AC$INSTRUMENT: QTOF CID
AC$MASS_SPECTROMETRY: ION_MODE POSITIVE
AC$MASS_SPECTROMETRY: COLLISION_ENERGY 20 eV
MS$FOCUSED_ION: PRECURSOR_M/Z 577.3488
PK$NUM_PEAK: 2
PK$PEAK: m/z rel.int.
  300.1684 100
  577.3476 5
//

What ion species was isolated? [2M+Na]+
Monoisotopic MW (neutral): 277.1790
Composition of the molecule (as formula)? C15H23N3O2
For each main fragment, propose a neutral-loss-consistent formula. 300.1684 C15H23N3NaO2+
Index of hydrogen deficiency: 6
